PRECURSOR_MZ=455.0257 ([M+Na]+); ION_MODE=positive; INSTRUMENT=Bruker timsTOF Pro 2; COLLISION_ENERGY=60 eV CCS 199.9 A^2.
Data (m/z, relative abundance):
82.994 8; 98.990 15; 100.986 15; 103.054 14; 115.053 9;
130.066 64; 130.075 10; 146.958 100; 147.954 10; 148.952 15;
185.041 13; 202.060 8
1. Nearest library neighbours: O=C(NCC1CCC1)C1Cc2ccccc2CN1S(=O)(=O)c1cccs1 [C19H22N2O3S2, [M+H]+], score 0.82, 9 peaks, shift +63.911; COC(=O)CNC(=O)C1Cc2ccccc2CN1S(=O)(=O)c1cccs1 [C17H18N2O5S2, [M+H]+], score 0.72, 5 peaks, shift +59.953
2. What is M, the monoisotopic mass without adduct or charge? 432.0369
3. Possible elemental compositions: C20H17ClN2O3S2 (-1.0 ppm), C18H17Cl2F2N2O2P (-1.8 ppm), C26H6F2N2O3 (+4.2 ppm), C20H7F2N6O2P (+6.6 ppm), C23H13FN2O2S2 (-8.7 ppm); 359 CHNOPSFCl formulas within 10 ppm
4. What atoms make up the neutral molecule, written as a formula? C20H17ClN2O3S2
5. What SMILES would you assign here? O=C(Nc1ccccc1Cl)C1Cc2ccccc2CN1S(=O)(=O)c1cccs1
6. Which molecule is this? N-(2-chlorophenyl)-2-(thiophene-2-sulfonyl)-1,2,3,4-tetrahydroisoquinoline-3-carboxamide
